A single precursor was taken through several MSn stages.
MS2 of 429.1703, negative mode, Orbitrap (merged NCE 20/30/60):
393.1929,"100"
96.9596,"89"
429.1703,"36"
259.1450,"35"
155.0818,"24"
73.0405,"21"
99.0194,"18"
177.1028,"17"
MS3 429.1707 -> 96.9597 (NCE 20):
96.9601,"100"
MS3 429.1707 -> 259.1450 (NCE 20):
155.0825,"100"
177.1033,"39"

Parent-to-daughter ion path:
C22H26ClN4O3- -(C7H7ClN2O)-> C15H19N2O2-
1. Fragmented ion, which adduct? [M+Cl]-
2. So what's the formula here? C22H26N4O3
3. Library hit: N-(2-phenylethyl)-2-{[1-(pyridine-4-carbonyl)piperidin-3-yl]formamido}acetamide
4. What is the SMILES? O=C(CNC(=O)C1CCCN(C(=O)c2ccncc2)C1)NCCc1ccccc1
